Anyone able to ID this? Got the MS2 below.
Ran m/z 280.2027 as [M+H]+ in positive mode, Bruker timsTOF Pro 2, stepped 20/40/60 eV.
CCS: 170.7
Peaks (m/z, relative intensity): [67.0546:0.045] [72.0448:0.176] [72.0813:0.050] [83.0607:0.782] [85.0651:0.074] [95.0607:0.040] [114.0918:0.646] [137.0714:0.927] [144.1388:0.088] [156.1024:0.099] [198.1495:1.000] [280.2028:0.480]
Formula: C15H25N3O2
Smiles: Cc1cnn(CCC(=O)N(C(C)C)C2CCOCC2)c1
